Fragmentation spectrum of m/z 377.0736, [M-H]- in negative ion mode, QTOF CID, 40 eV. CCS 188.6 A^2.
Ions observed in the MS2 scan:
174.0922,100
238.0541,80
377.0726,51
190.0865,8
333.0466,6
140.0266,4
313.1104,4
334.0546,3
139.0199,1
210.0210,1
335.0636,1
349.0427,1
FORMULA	C18H19ClN2O3S
GROUPS	amide; aniline nitrogen; sulfonamide; benzene ring; aryl chloride
SMILES	CC(=O)N1CCCc2cc(S(=O)(=O)Nc3cccc(Cl)c3C)ccc21
